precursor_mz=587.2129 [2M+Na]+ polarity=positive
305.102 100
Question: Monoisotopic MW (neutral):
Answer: 282.1117
Question: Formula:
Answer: C15H14N4O2
Question: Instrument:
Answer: Bruker timsTOF Pro 2
Question: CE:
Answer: 20 eV
Question: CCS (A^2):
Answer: 251.5
